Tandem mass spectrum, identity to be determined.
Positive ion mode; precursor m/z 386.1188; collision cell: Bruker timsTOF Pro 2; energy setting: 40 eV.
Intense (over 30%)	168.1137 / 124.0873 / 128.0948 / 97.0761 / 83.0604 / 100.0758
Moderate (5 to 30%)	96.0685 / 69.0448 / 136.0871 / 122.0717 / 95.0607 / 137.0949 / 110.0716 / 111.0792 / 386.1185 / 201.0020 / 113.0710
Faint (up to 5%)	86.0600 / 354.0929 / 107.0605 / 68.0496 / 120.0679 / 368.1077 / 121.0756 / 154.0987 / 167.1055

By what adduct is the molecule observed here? [M+H]+
What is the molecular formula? C16H20FN3O5S
Which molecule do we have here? 3-fluoro-5-{[1-(2-methoxyethyl)-3,5-dimethyl-1H-pyrazol-4-yl]sulfamoyl}-2-methylbenzoic acid
Proposed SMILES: COCCn1nc(C)c(NS(=O)(=O)c2cc(F)c(C)c(C(=O)O)c2)c1C
